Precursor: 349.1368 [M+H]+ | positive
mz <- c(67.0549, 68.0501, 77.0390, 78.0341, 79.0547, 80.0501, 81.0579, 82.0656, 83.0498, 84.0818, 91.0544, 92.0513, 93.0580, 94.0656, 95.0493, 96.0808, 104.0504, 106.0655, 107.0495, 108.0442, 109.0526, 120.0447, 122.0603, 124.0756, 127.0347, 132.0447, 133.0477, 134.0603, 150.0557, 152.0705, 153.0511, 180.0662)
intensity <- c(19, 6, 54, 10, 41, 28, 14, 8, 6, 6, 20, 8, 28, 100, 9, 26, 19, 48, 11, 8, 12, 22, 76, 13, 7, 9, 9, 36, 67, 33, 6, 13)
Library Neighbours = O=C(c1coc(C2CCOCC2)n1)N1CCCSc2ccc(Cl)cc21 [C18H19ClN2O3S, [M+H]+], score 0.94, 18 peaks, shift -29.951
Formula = C18H18F2N2O3
Fragments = 134.0603 C8H8NO+; 122.0603 C7H8NO+; 106.0655 C7H8N+; 94.0656 C6H8N+; 77.0390 C6H5+
Groups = amide; benzene ring; aryl fluoride
Smiles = c12c(F)cc(F)cc1CN(C(=O)c1coc(C3CCOCC3)n1)CC2
Instrument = Bruker timsTOF Pro 2
Collision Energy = 60 eV
Ccs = 184.4
